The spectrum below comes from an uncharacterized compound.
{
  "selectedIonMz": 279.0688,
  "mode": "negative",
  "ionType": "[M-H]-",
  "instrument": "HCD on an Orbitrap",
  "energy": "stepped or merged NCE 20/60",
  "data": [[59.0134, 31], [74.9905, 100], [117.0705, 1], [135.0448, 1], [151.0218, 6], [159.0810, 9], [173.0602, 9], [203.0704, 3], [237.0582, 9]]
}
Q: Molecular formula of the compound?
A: C14H16O4S
Q: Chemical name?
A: Esonarimod
Q: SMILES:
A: CC(=O)SCC(CC(=O)c1ccc(C)cc1)C(=O)O
